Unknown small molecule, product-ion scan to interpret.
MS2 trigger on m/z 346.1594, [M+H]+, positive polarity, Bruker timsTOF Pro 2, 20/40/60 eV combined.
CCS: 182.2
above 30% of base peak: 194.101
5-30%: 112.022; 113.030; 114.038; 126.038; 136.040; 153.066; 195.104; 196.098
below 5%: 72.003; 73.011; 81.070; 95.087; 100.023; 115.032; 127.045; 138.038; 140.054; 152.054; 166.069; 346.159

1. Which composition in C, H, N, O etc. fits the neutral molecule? C18H23N3O2S
2. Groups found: amide, pyridine, thiazole
3. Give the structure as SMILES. Cc1csc(C2(NC(=O)c3c[nH]c(C)cc3=O)CCCCCC2)n1
